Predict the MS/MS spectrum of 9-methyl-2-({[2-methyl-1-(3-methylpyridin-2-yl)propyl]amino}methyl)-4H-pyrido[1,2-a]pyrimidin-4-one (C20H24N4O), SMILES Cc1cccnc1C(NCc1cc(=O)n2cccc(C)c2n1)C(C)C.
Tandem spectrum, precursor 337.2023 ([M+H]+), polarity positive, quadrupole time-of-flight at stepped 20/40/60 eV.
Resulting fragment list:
Intense (over 30%) | 148.113 [C10H14N+] 337.203 [C20H25N4O+] 173.072 [C10H9N2O+]
Moderate (5 to 30%) | 118.066 [C8H8N+] 107.073 [C7H9N+] 106.066 [C7H8N+] 145.077 [C9H9N2+] 132.081 [C9H10N+] 190.098 [C10H12N3O+] 133.088 [C9H11N+] 229.134 [C14H17N2O+] 92.050 [C6H6N+]
Faint (up to 5%) | 165.139 [C10H17N2+] 146.085 [C9H10N2+] 120.081 [C8H10N+]
CCS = 182.2
